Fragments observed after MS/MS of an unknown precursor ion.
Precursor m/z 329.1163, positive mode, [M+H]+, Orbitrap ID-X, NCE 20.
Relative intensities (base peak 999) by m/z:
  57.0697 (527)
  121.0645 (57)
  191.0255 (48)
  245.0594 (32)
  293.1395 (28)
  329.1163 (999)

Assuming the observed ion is [M+H]+, M is 329.1163 - 1.0073 = 328.1090 Da.
Searched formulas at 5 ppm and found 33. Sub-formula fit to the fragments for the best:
C17H17ClN4O -0.2 ppm, 100%
C16H17N4O2P +0.3 ppm, 96%
C14H20N2O5S -0.8 ppm, 96%
With C17H17ClN4O, the peak at m/z 293.1395 becomes C17H17N4O+; with C16H17N4O2P it stays unassigned.
Looks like C17H17ClN4O is the answer: fragments fit, -0.2 ppm, RDBE 11.
Fragments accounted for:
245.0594 C12H10ClN4+, loss of C5H8O
57.0697 C4H9+, loss of C13H9ClN4O; butyl cation
Fragment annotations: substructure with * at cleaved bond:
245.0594 *Nc1cc2nn(-c3ccccc3)nc2cc1Cl
57.0697 *C(C)(C)C
The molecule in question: N-(6-chloro-2-phenyl-2H-1,2,3-benzotriazol-5-yl)-2,2-dimethylpropanamide (C17H17ClN4O), SMILES CC(C)(C)C(=O)Nc1cc2nn(-c3ccccc3)nc2cc1Cl.
